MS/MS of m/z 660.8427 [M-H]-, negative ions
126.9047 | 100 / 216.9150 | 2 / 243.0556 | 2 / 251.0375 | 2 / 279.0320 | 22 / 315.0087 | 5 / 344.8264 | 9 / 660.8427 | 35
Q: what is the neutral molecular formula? C22H14Cl2I2N2O2. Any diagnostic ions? 126.9047 = iodide. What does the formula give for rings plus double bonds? 15. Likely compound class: Benzenoids > Benzene and substituted derivatives > Diphenylacetonitriles. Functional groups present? amide, phenol, nitrile, benzene ring, aryl chloride. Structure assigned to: Closantel. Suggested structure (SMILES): c1cc(Cl)ccc1C(C#N)c1cc(C)c(NC(=O)c2cc(I)cc(I)c2O)cc1Cl. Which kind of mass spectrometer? Orbitrap ID-X, MSn scans merged into one pseudo-MS2. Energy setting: merged NCE 20/40/45/60.
